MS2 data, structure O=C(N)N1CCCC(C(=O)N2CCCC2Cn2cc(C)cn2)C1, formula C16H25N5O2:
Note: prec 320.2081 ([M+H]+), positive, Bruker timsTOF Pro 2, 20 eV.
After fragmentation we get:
(84.0813 0.05)
(166.1343 0.13)
(192.1135 0.32)
(195.1497 0.07)
(238.1560 0.22)
(277.2026 1.00)
(303.1820 0.96)
(320.2087 0.57)
Ion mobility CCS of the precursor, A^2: 171.1
